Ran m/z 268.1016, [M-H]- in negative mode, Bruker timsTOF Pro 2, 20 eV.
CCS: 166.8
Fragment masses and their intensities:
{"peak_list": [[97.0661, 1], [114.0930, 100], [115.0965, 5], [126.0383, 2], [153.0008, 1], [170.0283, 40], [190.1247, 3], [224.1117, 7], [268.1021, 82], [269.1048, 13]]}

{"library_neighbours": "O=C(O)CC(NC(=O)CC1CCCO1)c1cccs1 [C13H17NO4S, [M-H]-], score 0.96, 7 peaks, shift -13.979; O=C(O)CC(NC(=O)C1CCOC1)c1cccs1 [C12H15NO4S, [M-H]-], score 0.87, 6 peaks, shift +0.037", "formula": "C13H19NO3S", "fragments": "224.1117 C12H18NOS-; 170.0283 C7H8NO2S-; 114.0930 C6H12NO-", "smiles": "CC(C)(C)CC(=O)NC(CC(=O)O)c1cccs1"}
